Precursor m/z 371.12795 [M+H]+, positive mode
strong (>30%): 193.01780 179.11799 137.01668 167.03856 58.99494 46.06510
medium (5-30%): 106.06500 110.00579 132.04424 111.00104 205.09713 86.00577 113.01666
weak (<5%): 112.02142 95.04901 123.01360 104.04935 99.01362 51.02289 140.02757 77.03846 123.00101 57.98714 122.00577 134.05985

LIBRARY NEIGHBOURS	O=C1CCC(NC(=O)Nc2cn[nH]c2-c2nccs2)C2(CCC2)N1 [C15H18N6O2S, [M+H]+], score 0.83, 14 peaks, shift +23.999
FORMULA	C17H18N6O2S
FRAGMENTS	193.01780 C7H5N4OS+, 179.11799 C10H15N2O+, 167.03856 C6H7N4S+, 106.06500 C7H8N+, 46.06510 C2H8N+
DIAGNOSTIC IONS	77.03846 = phenyl
SMILES	CN(C)C(=O)Cc1ccccc1NC(=O)Nc1cn[nH]c1-c1nccs1
INSTRUMENT	Orbitrap ID-X, MSn scans merged into one pseudo-MS2
COLLISION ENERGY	stepped or merged NCE 15/20/30/40/60
